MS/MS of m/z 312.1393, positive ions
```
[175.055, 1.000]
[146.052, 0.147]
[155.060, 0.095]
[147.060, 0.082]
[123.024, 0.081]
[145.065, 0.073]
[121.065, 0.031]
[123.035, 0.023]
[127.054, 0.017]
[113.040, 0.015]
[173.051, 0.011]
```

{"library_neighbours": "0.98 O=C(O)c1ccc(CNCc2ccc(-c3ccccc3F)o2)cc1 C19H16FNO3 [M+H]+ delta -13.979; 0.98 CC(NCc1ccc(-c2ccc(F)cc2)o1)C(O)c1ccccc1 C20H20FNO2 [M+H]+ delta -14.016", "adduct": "[M+H]+", "candidate_formulas": "C19H18FNO2 (-0.4 ppm), C12H18FN7S (-2.6 ppm), C22H17NO (+3.2 ppm), C12H15F2N7O (+4.5 ppm); 17 CHNOPSFCl formulas within 5 ppm", "formula": "C19H18FNO2", "fragments": "175.055 C11H8FO+; 147.060 C10H8F+; 146.052 C10H7F+", "name": "1-[5-(4-fluorophenyl)furan-2-yl]-N-(4-methoxybenzyl)methanamine", "smiles": "COc1ccc(CNCc2ccc(-c3ccc(F)cc3)o2)cc1", "instrument": "Orbitrap ID-X", "collision_energy": "merged NCE 15/20/60"}
